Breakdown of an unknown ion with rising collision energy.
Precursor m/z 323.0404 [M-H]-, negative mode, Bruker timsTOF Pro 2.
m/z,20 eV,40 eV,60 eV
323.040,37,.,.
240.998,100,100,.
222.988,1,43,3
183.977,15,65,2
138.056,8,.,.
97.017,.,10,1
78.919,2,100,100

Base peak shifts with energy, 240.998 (C9H10BrN2O-) first, then 78.919 (Br-) at the top of the ramp.
Fragment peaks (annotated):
240.998 C9H10BrN2O-; 222.988 C9H8BrN2-; 183.977 C7H7BrN-; 78.919 Br-
Formula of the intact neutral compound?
C14H17BrN2O2
SMILES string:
C=CCCC(=O)NCC(=O)Nc1ccc(Br)cc1C
